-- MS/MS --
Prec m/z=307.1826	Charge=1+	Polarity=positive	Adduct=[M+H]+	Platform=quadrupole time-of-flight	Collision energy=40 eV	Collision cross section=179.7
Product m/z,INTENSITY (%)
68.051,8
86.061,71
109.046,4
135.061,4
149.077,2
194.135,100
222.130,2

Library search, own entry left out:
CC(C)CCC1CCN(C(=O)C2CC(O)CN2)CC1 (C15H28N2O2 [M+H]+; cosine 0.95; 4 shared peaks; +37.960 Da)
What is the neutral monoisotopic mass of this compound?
306.1744
MolecularFormula:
C17H23FN2O2
Which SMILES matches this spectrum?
O=C(C1CC(O)CN1)N1CCC(Cc2cccc(F)c2)CC1
